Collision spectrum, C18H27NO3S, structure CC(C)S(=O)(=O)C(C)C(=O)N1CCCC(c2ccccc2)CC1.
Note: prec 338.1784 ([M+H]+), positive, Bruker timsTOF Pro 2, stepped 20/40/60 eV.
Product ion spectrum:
ms2 = {91.0544: (18, "C7H7+"), 129.0701: (20, "C10H9+"), 130.0767: (13, "C10H10+"), 131.0853: (11, "C10H11+"), 140.1072: (15, "C8H14NO+"), 160.1123: (20, "C11H14N+"), 174.1278: (12, "C12H16N+"), 202.1233: (15, "C13H16NO+"), 231.1621: (45, "C15H21NO+"), 232.1698: (61, "C15H22NO+"), 338.1793: (100, "C18H28NO3S+")}
